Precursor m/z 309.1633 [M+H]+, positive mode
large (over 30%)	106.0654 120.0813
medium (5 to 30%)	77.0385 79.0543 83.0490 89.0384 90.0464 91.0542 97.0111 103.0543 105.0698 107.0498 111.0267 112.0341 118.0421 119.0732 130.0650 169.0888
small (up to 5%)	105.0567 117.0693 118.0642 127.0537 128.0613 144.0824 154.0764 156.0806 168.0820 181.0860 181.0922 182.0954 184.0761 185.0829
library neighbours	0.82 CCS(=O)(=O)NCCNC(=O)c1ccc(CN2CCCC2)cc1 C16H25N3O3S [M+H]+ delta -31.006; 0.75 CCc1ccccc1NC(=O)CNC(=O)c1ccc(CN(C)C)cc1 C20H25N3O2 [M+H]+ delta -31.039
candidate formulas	C14H18F2N6 (-0.3 ppm), C16H24N2O2S (+0.6 ppm), C13H25FN2O3S (-3.1 ppm), C18H25ClO2 (+5.6 ppm), C8H20F4N6O2 (-7.7 ppm); 27 CHNOPSFCl formulas within 10 ppm
formula	C16H24N2O2S
fragments	120.0813 C8H10N+, 106.0654 C7H8N+, 91.0542 C7H7+
diagnostic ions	91.0542 = benzyl/tropylium; 77.0385 = phenyl
smiles	CN(C)Cc1ccc(C(=O)NCC2(O)CCSCC2)cc1
instrument	Bruker timsTOF Pro 2
collision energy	60 eV
ccs	189.5
